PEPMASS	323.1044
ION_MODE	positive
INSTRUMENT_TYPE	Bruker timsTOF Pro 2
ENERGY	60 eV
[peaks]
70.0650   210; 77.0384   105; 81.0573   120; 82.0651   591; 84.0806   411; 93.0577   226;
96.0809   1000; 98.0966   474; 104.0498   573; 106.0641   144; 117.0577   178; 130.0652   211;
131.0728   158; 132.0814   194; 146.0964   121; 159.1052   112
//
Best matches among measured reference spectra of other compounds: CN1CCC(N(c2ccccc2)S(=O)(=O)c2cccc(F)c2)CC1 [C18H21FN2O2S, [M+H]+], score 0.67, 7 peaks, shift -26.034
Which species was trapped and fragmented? [M+H]+
Molecular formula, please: C13H17F3N2O2S
State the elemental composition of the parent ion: C13H18F3N2O2S+
Assign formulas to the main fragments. 104.0498 C7H6N+, 96.0809 C6H10N+, 82.0651 C5H8N+
Key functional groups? sulfone; tertiary amine; aniline nitrogen; benzene ring; pyrrolidine; trifluoromethyl
Can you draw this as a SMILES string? CN1CCC(CNc2ccccc2S(=O)(=O)C(F)(F)F)C1
